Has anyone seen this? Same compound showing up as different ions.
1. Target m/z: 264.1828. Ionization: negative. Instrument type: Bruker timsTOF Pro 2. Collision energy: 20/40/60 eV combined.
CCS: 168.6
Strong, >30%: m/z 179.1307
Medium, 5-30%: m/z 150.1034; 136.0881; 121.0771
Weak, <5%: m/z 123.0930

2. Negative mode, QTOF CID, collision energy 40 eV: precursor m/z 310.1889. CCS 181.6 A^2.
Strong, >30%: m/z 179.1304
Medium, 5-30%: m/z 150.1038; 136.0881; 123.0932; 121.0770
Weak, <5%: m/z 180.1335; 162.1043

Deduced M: 265.1901 from 264.1828 as [M-H]-; 265.1907 from 310.1889 as [M+HCOO]-.
- Formula: C13H23N5O
- Assign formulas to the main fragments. from the [M-H]- precursor, 179.1307 C9H15N4-, 150.1034 C8H12N3-, 136.0881 C7H10N3-, 123.0930 C7H11N2-, 121.0771 C7H9N2-
- Give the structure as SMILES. CC(C)NC(=O)NCCNc1ccnc(C(C)C)n1
